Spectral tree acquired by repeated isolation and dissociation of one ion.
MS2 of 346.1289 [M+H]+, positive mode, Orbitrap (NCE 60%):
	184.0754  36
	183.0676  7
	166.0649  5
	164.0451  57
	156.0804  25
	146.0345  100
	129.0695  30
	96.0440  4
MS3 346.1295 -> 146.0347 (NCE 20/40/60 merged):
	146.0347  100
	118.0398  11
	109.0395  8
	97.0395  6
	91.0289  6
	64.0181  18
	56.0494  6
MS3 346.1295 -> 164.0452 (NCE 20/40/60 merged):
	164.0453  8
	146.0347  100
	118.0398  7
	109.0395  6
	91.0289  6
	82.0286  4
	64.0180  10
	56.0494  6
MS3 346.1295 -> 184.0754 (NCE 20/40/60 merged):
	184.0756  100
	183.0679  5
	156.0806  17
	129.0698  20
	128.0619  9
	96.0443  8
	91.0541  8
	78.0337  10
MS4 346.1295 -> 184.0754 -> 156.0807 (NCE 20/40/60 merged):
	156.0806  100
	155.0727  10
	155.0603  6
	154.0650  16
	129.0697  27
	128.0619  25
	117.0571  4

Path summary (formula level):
C19H16N5O2+ -(C12H12N2O)-> C7H4N3O+
C19H16N5O2+ -(C7H6N4O)-> C12H10NO+ -(CO)-> C11H10N+
Which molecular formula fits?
C19H15N5O2
Structure, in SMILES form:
O=C(NCc1cccnc1Oc1ccccc1)c1cnn2cccnc12
What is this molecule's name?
N-[(2-PHENOXYPYRIDIN-3-YL)METHYL]PYRAZOLO[1,5-A]PYRIMIDINE-3-CARBOXAMIDE
